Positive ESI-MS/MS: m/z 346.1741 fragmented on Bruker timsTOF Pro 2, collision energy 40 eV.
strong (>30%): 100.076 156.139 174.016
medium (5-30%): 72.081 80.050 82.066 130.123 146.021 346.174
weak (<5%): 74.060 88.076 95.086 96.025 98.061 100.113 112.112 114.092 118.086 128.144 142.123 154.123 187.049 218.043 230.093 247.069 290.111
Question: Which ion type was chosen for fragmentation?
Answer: [M+H]+
Question: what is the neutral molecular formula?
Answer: C16H22F3N3O2
Question: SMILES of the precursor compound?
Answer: CC(C)CN1CCOC(CNC(=O)c2cccnc2C(F)(F)F)C1
